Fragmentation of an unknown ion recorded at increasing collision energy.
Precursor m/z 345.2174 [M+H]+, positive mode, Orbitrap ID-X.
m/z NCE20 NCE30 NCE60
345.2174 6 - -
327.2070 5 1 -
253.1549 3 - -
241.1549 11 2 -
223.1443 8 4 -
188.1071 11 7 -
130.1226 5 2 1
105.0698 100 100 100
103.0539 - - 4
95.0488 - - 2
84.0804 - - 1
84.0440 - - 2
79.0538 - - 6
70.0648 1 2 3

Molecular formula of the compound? C20H28N2O3. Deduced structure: C1CCN(C(=O)C2CCC(=O)N2Cc2ccc(C)cc2)C1CC(C)O.
